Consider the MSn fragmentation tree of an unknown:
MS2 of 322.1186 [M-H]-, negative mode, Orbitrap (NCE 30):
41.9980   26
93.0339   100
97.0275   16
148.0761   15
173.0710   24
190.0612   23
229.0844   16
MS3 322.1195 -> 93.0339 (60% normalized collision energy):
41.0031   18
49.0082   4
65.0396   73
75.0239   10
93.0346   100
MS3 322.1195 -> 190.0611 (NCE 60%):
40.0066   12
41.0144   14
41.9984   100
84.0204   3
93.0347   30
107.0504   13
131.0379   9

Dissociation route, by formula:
C18H16N3O3- -(C12H11N3O2)-> C6H5O-
C18H16N3O3- -(C9H8O)-> C9H8N3O2-
Question: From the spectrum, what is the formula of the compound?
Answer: C18H17N3O3
Question: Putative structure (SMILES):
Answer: c1(OCc2nnc(NC(=O)CCc3ccccc3)o2)ccccc1
